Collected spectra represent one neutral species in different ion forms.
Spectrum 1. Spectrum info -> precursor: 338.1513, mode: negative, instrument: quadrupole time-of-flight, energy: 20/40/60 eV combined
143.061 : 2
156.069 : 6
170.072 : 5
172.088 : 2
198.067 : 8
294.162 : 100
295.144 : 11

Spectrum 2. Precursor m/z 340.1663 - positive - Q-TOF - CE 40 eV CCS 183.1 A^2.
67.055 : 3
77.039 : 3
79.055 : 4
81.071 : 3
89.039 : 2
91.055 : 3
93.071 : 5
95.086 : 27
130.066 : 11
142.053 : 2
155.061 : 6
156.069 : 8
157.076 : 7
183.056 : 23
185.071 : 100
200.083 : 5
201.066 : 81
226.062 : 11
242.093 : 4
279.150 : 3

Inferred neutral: 339.1586 from 338.1513 as [M-H]-, 339.1590 from 340.1663 as [M+H]+
1. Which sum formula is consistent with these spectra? C19H21N3O3
2. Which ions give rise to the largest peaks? from the [M+H]+ precursor, 201.066 C11H9N2O2+, 185.071 C11H9N2O+, 183.056 C11H7N2O+, 130.066 C9H8N+, 95.086 C7H11+
3. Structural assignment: O=C(CC1=CCCCC1)NCc1cccc(-n2ccc(C(=O)O)n2)c1
